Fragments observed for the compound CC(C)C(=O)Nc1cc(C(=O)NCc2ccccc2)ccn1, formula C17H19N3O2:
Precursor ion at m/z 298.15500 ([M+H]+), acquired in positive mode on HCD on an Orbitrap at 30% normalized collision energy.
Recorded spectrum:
Mz = np.array([91.05383, 121.03932, 160.05037, 168.08093, 176.10712, 178.06076, 187.05017, 228.11330, 229.09763, 280.14490, 298.15594])
abundance = np.array([21, 2, 3, 3, 2, 3, 11, 100, 3, 24, 17])
